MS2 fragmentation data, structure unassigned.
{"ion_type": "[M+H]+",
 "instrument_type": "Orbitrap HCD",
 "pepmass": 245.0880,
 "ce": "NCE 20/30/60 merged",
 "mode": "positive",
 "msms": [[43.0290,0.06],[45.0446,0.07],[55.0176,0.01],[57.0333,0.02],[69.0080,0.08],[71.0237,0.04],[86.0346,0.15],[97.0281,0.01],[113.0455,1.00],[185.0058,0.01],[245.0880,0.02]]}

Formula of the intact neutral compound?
C8H12N4O5
Deduced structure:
c1nc(N)nc(=O)n1C1OC(CO)C(O)C1O
Identify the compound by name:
5-azacytidine
Which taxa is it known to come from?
Streptomyces sparsogenes
